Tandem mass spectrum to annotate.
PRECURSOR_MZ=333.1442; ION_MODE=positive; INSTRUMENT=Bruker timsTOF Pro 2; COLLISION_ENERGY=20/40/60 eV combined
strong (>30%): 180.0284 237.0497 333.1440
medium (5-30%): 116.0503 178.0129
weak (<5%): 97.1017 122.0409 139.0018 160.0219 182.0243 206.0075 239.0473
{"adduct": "[M+H]+", "formula": "C18H21FN2OS", "smiles": "c1(F)ccccc1-c1ncc(C(=O)N(C)C2CCCCCC2)s1"}
